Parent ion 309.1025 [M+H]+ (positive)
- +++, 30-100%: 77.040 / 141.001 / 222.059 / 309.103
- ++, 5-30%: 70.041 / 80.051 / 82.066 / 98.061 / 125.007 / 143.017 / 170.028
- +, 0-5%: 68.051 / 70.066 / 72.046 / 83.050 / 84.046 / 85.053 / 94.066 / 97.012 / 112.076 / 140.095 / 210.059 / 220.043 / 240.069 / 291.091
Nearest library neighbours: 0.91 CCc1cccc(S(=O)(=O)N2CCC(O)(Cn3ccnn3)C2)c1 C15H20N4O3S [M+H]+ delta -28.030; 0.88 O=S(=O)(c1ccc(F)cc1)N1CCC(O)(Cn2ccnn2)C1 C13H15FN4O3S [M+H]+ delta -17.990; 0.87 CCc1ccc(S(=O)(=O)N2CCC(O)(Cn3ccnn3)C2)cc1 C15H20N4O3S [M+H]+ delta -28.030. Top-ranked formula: C13H16N4O3S. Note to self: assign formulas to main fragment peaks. 222.059 C11H12NO2S+, 141.001 C6H5O2S+, 77.040 C6H5+. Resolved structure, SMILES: c1cnnn1CC1(O)CCN(S(=O)(=O)c2ccccc2)C1. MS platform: Bruker timsTOF Pro 2. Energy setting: stepped 20/40/60 eV. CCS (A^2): 168.7.
